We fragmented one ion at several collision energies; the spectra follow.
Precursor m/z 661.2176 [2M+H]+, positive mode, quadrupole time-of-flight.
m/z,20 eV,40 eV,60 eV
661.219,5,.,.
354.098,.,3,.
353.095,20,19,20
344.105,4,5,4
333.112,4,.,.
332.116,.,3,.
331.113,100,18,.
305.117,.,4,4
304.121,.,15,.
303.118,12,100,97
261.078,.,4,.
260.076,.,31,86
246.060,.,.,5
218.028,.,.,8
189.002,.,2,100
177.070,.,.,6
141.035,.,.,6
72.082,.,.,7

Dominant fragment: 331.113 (C14H20FN2O4S+) at low energy, 189.002 (C7H6FO3S+) at high energy.
fragments	331.113 C14H20FN2O4S+, 189.002 C7H6FO3S+
formula	C14H19FN2O4S
smiles	CCC1C(=O)NCCCN1S(=O)(=O)c1ccc(OC)cc1F
name	(3R)-3-ethyl-4-(2-fluoro-4-methoxybenzenesulfonyl)-1,4-diazepan-2-one
